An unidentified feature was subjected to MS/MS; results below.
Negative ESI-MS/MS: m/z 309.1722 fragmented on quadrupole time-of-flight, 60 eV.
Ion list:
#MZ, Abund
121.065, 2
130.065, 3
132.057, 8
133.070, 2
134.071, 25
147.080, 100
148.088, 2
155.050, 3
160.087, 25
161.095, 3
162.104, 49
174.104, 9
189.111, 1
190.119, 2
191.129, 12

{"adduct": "[M-H]-", "fragments": "191.129 C10H15N4-, 174.104 C10H12N3-, 162.104 C9H12N3-, 160.087 C9H10N3-, 147.080 C10H11O-, 134.071 C7H8N3-, 132.057 C7H6N3-", "formula": "C18H22N4O", "rdbe": "10", "smiles": "Cc1ccccc1C(=O)N1CCC(c2n[nH]c(C3CC3)n2)CC1", "name": "4-(5-cyclopropyl-1H-1,2,4-triazol-3-yl)-1-(2-methylbenzoyl)piperidine"}
